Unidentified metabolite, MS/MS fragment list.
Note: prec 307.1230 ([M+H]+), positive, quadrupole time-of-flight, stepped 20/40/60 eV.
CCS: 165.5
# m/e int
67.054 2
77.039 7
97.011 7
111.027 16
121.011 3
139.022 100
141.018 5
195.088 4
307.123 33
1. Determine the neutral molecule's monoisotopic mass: 306.1150
2. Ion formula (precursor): C14H19N4O2S+
3. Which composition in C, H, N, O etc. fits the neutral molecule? C14H18N4O2S
4. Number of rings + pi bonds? 8
5. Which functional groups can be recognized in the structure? amide; morpholine; thiophene
6. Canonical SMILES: CCc1ccsc1C(=O)N1CCOC(c2nncn2C)C1
